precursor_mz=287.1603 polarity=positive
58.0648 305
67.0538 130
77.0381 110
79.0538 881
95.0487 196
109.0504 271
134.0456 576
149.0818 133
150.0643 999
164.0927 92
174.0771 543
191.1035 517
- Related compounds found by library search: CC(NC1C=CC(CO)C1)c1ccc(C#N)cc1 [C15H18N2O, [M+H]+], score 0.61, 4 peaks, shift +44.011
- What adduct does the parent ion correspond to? [M+H]+
- Empirical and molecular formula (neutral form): C14H18N6O
- SMILES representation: Nc1nc(NC2CC2)c2ncn(C3C=CC(CO)C3)c2n1
- Compound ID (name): abacavir
- Which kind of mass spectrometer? Orbitrap ID-X
- Collision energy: 60% (normalized)
